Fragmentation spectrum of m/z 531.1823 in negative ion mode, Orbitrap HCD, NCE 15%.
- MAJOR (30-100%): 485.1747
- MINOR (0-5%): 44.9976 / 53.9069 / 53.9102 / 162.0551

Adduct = [M+HCOO]-
Formula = C26H26N6O2S
Fragments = 485.1747 C26H25N6O2S-
Name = Olmutinib
Smiles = C=CC(=O)Nc1cccc(Oc2nc(Nc3ccc(N4CCN(C)CC4)cc3)nc3ccsc23)c1
